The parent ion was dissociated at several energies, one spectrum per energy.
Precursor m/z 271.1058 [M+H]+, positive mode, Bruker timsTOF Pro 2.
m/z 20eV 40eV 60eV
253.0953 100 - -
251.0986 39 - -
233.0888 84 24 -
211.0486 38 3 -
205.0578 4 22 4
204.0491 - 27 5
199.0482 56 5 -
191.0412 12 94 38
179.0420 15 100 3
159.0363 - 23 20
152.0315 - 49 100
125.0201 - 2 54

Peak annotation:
253.0953 C13H12F3N2+; 251.0986 C13H13F2N2O+; 233.0888 C13H11F2N2+; 211.0486 C10H6F3N2+; 204.0491 C11H6F2N2+; 199.0482 C9H6F3N2+; 191.0412 C10H5F2N2+; 179.0420 C9H5F2N2+
Elemental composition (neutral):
C13H13F3N2O
SMILES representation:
N#Cc1ccc(C(F)(F)F)c(NCC2CCOC2)c1
